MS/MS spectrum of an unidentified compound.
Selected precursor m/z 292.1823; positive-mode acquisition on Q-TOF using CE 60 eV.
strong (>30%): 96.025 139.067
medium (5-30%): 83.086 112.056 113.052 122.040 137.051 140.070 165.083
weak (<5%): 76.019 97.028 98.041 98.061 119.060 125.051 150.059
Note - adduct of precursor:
[M+H]+
Monoisotopic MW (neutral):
291.1747
Precursor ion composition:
C16H23FN3O+
MS2 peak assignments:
165.083 C9H10FN2+; 139.067 C7H8FN2+; 137.051 C7H6FN2+; 125.051 C6H6FN2+; 122.040 C7H5FN+; 113.052 C5H6FN2+; 96.025 C5H3FN+; 83.086 C6H11+
Any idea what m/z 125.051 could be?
C6H6FN2+
m/z 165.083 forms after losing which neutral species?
C7H13NO
Empirical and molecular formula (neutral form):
C16H22FN3O
Calc. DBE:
7
What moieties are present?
amide; aniline nitrogen; pyridine; piperazine; aryl fluoride
Enter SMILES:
C(=O)(C(C)CC(=C)C)N1CCN(c2ccc(F)cn2)CC1
Give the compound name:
1-[4-(5-fluoropyridin-2-yl)piperazin-1-yl]-2,4-dimethylpent-4-en-1-one
